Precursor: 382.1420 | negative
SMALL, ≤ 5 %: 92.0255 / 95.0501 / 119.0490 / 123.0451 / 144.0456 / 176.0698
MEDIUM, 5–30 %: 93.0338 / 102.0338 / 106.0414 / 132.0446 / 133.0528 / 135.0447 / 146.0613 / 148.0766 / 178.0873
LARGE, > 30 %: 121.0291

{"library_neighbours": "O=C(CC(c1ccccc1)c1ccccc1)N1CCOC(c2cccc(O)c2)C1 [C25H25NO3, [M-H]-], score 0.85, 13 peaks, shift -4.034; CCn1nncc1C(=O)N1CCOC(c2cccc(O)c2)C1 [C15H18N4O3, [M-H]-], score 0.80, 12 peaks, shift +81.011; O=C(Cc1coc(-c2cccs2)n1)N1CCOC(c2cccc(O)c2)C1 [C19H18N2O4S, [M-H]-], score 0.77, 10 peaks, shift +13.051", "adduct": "[M+HCOO]-", "candidate_formulas": "C13H25Cl2N5O (+0.5 ppm), C12H19N9OS (+1.4 ppm), C19H19N3O3 (+3.4 ppm); 49 CHNOPSFCl formulas within 10 ppm", "formula": "C19H19N3O3", "fragments": "178.0873 C10H12NO2-, 148.0766 C9H10NO-, 121.0291 C7H5O2-", "smiles": "N#Cc1cccc(CNC(=O)N2CCOC(c3cccc(O)c3)C2)c1", "name": "N-[(3-cyanophenyl)methyl]-2-(3-hydroxyphenyl)morpholine-4-carboxamide", "instrument": "Bruker timsTOF Pro 2", "collision_energy": "60 eV", "ccs": "200.1"}
